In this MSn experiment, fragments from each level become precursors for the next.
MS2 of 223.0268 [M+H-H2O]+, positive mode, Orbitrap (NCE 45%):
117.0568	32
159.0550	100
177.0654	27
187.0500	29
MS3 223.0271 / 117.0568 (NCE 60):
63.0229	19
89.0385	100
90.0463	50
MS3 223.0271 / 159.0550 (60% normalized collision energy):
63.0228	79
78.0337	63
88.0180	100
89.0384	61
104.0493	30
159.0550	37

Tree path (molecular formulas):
C10H8ClN2O2+, minus C2HClNO2 gives C8H7N+
C10H8ClN2O2+, minus CHClO gives C9H7N2O+
Deduce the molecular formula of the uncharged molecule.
C10H9ClN2O3
Proposed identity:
4-chloro-3-(2-oxoimidazolidin-1-yl)benzoic acid
Best-matching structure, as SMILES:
O=C(O)c1ccc(Cl)c(N2CCNC2=O)c1
